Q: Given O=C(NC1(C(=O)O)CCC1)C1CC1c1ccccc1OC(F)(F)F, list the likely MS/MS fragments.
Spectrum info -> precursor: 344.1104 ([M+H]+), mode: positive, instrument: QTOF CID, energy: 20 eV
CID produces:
abundant: [229.048, 298.106]
less abundant: [143.050]
low abundance: [70.067, 209.042, 326.100, 344.112]
